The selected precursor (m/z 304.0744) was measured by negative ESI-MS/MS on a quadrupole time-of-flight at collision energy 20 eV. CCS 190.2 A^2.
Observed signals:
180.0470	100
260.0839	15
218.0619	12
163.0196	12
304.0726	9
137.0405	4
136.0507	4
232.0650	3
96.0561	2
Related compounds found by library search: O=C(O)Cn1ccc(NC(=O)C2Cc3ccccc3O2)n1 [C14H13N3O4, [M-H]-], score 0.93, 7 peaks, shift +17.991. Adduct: [M-H]-. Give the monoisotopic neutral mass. 305.0812. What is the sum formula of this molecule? C14H12FN3O4. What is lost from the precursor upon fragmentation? CO2 (carbon dioxide) to 260.0839. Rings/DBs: 10. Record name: 2-[3-(5-fluoro-2,3-dihydro-1-benzofuran-2-amido)-1H-pyrazol-1-yl]acetic acid. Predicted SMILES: O=C(O)Cn1ccc(NC(=O)C2Cc3cc(F)ccc3O2)n1.
